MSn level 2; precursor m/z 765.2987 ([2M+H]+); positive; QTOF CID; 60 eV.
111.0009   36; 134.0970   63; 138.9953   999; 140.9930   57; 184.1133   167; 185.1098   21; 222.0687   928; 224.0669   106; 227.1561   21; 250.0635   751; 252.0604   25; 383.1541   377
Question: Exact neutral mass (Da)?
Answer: 382.1448
Question: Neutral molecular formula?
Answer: C22H23ClN2O2
Question: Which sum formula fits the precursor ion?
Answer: C44H47Cl2N4O4+
Question: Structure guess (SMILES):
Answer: O=C(Nc1ccc2c(c1)CCC2)C1CCN(C(=O)c2ccc(Cl)cc2)CC1
Question: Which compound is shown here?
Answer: 1-(4-chlorobenzoyl)-N-(2,3-dihydro-1H-inden-5-yl)piperidine-4-carboxamide
